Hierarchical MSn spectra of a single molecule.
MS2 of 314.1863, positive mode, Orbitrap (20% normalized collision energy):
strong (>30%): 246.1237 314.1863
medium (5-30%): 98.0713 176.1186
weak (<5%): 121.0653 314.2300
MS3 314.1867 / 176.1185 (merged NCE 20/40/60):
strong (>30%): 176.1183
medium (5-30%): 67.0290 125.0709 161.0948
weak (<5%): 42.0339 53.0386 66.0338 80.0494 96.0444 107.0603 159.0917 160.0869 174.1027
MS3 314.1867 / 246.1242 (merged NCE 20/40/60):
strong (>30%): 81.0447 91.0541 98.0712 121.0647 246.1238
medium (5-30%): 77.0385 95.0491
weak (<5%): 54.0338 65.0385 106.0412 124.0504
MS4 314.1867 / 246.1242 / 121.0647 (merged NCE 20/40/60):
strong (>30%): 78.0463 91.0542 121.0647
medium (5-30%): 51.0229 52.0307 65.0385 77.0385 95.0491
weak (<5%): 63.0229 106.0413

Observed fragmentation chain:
C18H24N3O2+, minus C8H10O2 gives C10H14N3+
C18H24N3O2+, minus C5H8 gives C13H16N3O2+, minus C5H7N3O gives C8H9O+
1. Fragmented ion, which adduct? [M+H]+
2. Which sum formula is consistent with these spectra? C18H23N3O2
3. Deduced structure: COc1cccc(CC(=O)Nc2cnn(C3CCCC3)c2C)c1
